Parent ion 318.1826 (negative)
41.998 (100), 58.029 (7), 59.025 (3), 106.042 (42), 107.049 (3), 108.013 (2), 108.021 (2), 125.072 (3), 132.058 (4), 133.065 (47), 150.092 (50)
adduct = [M-H]-
neutral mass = 319.1896
formula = C17H25N3O3
smiles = CC(=O)N1CCC(NC(=O)NC(C)Cc2ccc(O)cc2)CC1
instrument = Orbitrap ID-X
collision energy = NCE 60
